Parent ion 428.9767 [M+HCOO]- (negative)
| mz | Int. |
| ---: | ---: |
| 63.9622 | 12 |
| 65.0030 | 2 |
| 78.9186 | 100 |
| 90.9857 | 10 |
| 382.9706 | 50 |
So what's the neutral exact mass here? 383.9779
Give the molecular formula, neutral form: C14H13BrN2O4S
Interpreted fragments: 382.9706 C14H12BrN2O4S-; 78.9186 Br-; 63.9622 O2S-
Connectivity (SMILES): O=C(Nc1cccc(N2CCCS2(=O)=O)c1)c1ccc(Br)o1
Instrument: Orbitrap ID-X, MSn scans merged into one pseudo-MS2
Which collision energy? NCE 15/20/40/60 merged
